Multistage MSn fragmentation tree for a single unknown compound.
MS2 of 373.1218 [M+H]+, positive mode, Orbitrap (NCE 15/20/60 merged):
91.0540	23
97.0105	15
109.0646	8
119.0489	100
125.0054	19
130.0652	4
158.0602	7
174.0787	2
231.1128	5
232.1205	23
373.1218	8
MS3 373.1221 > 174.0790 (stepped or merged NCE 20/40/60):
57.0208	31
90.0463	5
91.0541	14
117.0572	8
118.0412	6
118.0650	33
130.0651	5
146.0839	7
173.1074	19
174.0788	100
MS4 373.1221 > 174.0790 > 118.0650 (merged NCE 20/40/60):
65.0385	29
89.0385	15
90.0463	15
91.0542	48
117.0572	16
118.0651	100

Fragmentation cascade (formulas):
C19H21N2O4S+ -(C9H11O3S)-> C10H10N2O+
MolecularFormula: C19H20N2O4S. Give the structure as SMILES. COCCNc1oc(-c2ccccc2C)nc1S(=O)(=O)c1ccccc1.
